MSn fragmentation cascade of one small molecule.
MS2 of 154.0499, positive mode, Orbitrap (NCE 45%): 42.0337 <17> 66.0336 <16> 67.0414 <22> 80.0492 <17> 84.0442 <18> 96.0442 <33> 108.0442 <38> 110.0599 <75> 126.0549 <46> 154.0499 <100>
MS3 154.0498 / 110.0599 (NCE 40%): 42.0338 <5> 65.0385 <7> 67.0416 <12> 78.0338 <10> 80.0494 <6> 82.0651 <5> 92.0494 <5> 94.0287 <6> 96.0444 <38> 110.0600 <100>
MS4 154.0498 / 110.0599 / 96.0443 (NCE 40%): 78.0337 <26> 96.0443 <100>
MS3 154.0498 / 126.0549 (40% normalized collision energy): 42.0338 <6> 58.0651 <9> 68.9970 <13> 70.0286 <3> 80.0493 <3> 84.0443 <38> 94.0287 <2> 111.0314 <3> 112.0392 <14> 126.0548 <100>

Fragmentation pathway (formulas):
C7H8NO3+, minus CO2 gives C6H8NO+, minus CH2 gives C5H6NO+
C7H8NO3+, minus CO gives C6H8NO2+
Question: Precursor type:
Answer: [M+H]+
Question: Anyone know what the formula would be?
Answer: C7H7NO3
Question: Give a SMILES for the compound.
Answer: OC(=O)c1ccn(C)c(=O)c1
